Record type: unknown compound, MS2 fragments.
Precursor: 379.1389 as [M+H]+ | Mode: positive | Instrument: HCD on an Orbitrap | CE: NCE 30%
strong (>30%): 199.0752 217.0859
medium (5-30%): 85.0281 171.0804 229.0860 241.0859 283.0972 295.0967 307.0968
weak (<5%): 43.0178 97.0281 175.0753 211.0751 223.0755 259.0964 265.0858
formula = C19H22O8
class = Carbohydrates and carbohydrate conjugates
smiles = CC(=O)c1c(C)cc2cccc(O)c2c1OC1OC(CO)C(O)C(O)C1O
